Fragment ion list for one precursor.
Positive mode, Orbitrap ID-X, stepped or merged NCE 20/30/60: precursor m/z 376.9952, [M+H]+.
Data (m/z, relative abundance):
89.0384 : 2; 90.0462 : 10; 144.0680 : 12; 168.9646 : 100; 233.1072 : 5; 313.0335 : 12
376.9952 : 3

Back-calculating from [M+H]+, 376.9952 - 1.0073 yields a neutral mass of 375.9879 Da.
The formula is C16H13BrN2O2S (-0.5 ppm, RDBE 11).
How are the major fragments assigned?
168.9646 C7H6Br+, loss of C9H8N2O2S
144.0680 C9H8N2+, loss of C7H6BrO2S
90.0462 C7H6+, loss of C9H8BrN2O2S
Spectrum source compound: O=S(=O)(Cc1ccc(Br)cc1)Nc1cccc2cccnc12, C16H13BrN2O2S.
